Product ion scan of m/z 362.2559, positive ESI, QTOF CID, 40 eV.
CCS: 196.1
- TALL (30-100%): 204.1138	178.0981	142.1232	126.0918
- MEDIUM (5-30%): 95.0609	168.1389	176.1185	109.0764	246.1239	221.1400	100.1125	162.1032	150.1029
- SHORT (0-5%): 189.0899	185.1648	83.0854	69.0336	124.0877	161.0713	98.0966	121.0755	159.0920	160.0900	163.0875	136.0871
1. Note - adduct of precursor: [M+H]+
2. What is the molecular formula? C19H31N5O2
3. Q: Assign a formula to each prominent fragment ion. 204.1138 C11H14N3O+; 178.0981 C9H12N3O+; 176.1185 C10H14N3+; 168.1389 C10H18NO+; 142.1232 C8H16NO+; 126.0918 C7H12NO+; 109.0764 C6H9N2+; 95.0609 C5H7N2+
4. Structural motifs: amide; lactam; secondary amine; pyrazole
5. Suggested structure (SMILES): CC(CC(=O)N1CCCCCC1)NC1CCC(=O)NC1c1cnn(C)c1
